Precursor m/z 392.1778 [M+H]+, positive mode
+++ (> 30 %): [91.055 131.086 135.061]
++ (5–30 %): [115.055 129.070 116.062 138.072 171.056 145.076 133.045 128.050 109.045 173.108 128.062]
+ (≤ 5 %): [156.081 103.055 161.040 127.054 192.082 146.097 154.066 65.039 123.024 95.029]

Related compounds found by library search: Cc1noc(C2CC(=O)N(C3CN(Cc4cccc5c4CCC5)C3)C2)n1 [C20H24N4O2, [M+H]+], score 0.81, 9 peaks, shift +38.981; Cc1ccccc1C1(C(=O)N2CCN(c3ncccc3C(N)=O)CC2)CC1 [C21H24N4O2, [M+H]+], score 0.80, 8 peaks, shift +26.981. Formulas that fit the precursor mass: C23H22FN3O2 (+2.3 ppm), C15H32ClF2N3S2 (+2.8 ppm), C19H28ClF2NO3 (-5.3 ppm), C19H25N3O6 (-9.7 ppm); 98 CHNOPSFCl formulas within 10 ppm. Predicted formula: C23H22FN3O2. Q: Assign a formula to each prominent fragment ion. 135.061 C9H8F+, 131.086 C10H11+, 129.070 C10H9+, 115.055 C9H7+, 91.055 C7H7+. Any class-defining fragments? 109.045 = fluorobenzyl; 91.055 = benzyl/tropylium. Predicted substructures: lactam; benzene ring; aryl fluoride. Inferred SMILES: c1(C2CC(=O)N(C)C2c2ccc(F)cc2)nc(C2CCCc3ccccc32)no1. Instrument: Bruker timsTOF Pro 2. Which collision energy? 60 eV. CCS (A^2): 197.6.
